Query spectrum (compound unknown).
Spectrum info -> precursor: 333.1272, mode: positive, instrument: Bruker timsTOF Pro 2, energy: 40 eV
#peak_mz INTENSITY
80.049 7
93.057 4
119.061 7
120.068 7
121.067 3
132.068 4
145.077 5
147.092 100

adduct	[M+H]+
formula	C17H20N2O3S
rdbe	9
groups	methoxy; sulfonamide; benzene ring; pyridine; pyrrolidine
smiles	COc1ccc(S(=O)(=O)N2CCCC2c2ccncc2)cc1C
